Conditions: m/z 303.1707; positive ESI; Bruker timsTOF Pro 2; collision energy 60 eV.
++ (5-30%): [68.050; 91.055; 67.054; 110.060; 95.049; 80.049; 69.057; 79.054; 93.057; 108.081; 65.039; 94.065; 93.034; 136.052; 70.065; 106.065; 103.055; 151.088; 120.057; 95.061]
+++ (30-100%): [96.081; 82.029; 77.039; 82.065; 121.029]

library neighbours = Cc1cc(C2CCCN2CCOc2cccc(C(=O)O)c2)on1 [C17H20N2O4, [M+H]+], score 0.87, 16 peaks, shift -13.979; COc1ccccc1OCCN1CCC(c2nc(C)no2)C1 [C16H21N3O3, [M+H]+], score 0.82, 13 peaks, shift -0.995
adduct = [M+H]+
formula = C17H22N2O3
fragments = 96.081 C6H10N+; 82.029 C4H4NO+; 77.039 C6H5+
groups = methoxy; tertiary amine; benzene ring; pyrrolidine
smiles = COc1ccccc1OCCN1CCCC1c1cc(C)no1
